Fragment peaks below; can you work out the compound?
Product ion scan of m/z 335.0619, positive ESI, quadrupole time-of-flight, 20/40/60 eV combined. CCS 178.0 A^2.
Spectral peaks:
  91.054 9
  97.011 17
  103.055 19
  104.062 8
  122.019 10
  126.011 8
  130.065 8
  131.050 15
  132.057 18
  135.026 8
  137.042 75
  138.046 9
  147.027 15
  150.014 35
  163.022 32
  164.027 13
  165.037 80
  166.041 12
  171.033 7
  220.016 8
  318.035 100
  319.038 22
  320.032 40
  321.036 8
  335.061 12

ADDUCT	[M+H]+
FORMULA	C16H15ClN2O2S
SMILES	Cc1ccc(C2CC2C(=O)Nc2ccc(Cl)c(C(N)=O)c2)s1
